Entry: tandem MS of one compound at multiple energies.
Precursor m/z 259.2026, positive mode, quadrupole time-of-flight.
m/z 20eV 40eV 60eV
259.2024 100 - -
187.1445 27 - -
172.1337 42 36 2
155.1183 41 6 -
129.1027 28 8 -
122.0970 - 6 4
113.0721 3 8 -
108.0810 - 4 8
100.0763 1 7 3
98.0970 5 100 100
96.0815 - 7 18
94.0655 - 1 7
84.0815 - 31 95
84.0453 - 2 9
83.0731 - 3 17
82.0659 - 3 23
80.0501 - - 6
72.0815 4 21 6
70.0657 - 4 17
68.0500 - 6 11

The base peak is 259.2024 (C13H27N2O3+) when the collision energy is low and 98.0970 (C6H12N+) when it is high.
What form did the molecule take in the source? [M+H]+. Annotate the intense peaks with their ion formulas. 187.1445 C9H19N2O2+; 172.1337 C9H18NO2+; 155.1183 C8H15N2O+; 129.1027 C6H13N2O+; 98.0970 C6H12N+; 96.0815 C6H10N+; 84.0815 C5H10N+; 83.0731 C5H9N+. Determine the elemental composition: C13H26N2O3. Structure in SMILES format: O=C(CN1CC(COC)OC(C)(C)C1)NC(C)C.
